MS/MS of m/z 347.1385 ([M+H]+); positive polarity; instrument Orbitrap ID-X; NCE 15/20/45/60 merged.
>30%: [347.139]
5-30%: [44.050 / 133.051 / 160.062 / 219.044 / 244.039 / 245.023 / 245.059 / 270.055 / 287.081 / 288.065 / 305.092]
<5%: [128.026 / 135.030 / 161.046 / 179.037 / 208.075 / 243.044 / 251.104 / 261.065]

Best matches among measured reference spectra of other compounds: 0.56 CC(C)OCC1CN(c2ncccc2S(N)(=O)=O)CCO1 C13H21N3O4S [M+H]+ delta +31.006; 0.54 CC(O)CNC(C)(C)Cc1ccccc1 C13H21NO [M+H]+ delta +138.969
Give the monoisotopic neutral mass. 346.1309
Candidate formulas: C16H19ClN6O (+1.0 ppm), C15H19N6O2P (+1.5 ppm), C14H29ClFO2PS (+4.0 ppm); 41 CHNOPSFCl formulas within 5 ppm
Deduce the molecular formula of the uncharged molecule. C16H19ClN6O
Major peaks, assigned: 305.092 C13H14ClN6O+; 288.065 C13H11ClN5O+; 287.081 C13H12ClN6+; 270.055 C13H9ClN5+; 244.039 C11H7ClN5+
Class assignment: Purines and purine derivatives
Structure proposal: CC(C)n1cnc2c(Nc3cccc(Cl)c3)nc(NCCO)nc21
